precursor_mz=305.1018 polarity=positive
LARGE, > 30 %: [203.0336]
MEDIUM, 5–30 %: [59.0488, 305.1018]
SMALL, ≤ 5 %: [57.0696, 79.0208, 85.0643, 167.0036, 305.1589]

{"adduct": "[M+H]+", "candidate_formulas": "C14H18F2O3S (+0.2 ppm), C16H16O6 (-0.5 ppm), C10H17FN6S2 (+1.7 ppm), C11H19F3O4S (-3.6 ppm); 30 CHNOPSFCl formulas within 5 ppm", "formula": "C16H16O6", "np_class": "Shikimates and Phenylpropanoids / Coumarins / Furocoumarins", "smiles": "CC(C)(O)C(O)COc1c2ccoc2cc2oc(=O)ccc12", "name": "Oxypeucedanin", "reported_from": "Prangos pabularia, Prangos latiloba, among others", "instrument": "Orbitrap ID-X", "collision_energy": "30% (normalized)"}
